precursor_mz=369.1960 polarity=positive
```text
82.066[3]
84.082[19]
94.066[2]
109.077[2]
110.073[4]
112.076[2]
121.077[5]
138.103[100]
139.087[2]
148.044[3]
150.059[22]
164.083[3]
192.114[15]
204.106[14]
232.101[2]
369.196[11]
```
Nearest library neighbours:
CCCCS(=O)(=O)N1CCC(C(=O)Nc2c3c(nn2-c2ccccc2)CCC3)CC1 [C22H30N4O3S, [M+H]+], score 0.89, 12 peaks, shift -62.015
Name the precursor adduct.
[M+H]+
Formula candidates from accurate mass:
C17H28N4O3S (+1.4 ppm), C14H29FN4O4S (-1.7 ppm), C10H25FN10O2S (+5.6 ppm), C12H26F2N8OS (-8.5 ppm); 53 CHNOPSFCl formulas within 10 ppm
What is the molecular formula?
C17H28N4O3S
What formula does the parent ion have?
C17H29N4O3S+
Key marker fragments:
84.082 = tetrahydropyridinium (piperidine type)
Anyone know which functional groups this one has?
amide; sulfonamide; piperidine; pyrazole
Best-matching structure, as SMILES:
CCCCS(=O)(=O)N1CCC(C(=O)Nc2c3c(nn2C)CCC3)CC1
Instrument:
Bruker timsTOF Pro 2
Collision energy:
40 eV
CCS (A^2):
187.5
